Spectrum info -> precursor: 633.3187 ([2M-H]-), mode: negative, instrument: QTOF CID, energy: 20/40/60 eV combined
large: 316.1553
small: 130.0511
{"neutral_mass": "317.1627", "formula": "C18H23NO4", "fragments": "316.1553 C18H22NO4-", "rdbe": "8", "smiles": "O=C(O)C1CN(C(=O)C2CCC(c3ccccc3)CC2)CCO1"}
